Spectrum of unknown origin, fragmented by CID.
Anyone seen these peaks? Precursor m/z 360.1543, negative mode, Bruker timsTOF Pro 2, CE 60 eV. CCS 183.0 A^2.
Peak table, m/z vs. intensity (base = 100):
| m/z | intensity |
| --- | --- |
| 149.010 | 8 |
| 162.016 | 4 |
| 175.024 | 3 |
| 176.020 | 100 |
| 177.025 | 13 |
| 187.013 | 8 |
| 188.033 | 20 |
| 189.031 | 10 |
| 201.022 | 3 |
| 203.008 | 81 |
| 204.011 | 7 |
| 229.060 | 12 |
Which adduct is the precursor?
[M-H]-
Give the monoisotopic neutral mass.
361.1613
Top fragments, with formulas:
203.008 C7H2F3N2O2-, 189.031 C9H5N2O3-, 176.020 C6H3F3N2O-
Proposed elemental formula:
C16H22F3N3O3
Deduced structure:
COc1cc(C(F)(F)F)ncc1NC(=O)N1CCOCC1CC(C)C
Chemical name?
N-[4-methoxy-6-(trifluoromethyl)pyridin-3-yl]-3-(2-methylpropyl)morpholine-4-carboxamide
